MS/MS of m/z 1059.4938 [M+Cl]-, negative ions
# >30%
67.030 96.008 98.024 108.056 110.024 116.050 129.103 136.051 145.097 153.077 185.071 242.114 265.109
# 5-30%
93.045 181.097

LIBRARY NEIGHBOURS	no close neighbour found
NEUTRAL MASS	1024.5243
FORMULA	C50H68N14O10
FRAGMENTS	67.030 C3H3N2-
RDBE	24
CLASS	Carboxylic acids and derivatives / Amino acids, peptides, and analogues
SMILES	CCCCC(NC(C)=O)C(=O)NC1CC(=O)NCCCCC(C(=O)O)NC(=O)C(Cc2c[nH]c3ccccc23)NC(=O)C(CCCN=C(N)N)NC(=O)C(Cc2ccccc2)NC(=O)C(Cc2cnc[nH]2)NC1=O
NAME	Bremelanotide
INSTRUMENT	Orbitrap ID-X
COLLISION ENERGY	NCE 60
